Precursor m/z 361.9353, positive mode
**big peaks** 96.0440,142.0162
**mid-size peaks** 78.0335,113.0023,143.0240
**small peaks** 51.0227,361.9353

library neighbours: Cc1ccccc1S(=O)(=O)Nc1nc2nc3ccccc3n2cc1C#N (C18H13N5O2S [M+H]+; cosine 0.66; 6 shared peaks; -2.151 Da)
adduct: [M+H]+
formula: C11H9BrClN3O2S
fragments: 142.0162 C5H5ClN3+; 78.0335 C5H4N+
smiles: O=S(=O)(NNc1cccc(Cl)n1)c1ccc(Br)cc1
instrument: Orbitrap ID-X
collision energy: NCE 20/30/60 merged
